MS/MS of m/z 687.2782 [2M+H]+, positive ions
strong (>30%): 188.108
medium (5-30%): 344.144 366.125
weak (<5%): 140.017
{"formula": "C18H21N3O2S", "smiles": "CCc1ncc(C(=O)NCc2cccc(N3CCCCC3=O)c2)s1", "instrument": "Bruker timsTOF Pro 2", "collision_energy": "60 eV", "ccs": "254.6"}
